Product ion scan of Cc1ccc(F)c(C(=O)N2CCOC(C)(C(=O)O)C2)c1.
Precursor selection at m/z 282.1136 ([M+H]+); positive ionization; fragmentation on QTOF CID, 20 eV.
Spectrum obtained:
peaks = [
    (100.076,5,"C5H10NO+"),
    (137.040,100,"C8H6FO+"),
    (236.109,75,"C13H15FNO2+"),
    (282.115,12,"C14H17FNO4+")
]
